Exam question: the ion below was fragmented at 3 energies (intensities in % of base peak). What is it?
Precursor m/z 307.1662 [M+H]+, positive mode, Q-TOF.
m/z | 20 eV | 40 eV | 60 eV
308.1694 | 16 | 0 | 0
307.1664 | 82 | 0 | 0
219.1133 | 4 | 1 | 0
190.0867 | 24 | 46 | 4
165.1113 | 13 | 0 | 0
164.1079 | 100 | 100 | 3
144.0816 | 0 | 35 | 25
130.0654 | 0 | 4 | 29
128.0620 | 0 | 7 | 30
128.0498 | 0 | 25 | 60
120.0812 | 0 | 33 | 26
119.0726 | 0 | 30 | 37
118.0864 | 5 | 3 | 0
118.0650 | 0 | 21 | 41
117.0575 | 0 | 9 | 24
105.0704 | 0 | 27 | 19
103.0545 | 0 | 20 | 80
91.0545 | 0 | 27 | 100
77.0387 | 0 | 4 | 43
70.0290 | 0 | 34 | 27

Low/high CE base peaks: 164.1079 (C10H14NO+) / 91.0545 (C7H7+).
Fragments: 190.0867 C11H12NO2+; 164.1079 C10H14NO+; 144.0816 C10H10N+; 130.0654 C9H8N+; 128.0620 C10H8+; 128.0498 C9H6N+; 120.0812 C8H10N+; 119.0726 C8H9N+
Formula: C16H22N2O4
Smiles: O=C(NCC1COCCO1)N1CCOC(c2ccccc2)C1
Name: N-[(1,4-dioxan-2-yl)methyl]-2-phenylmorpholine-4-carboxamide
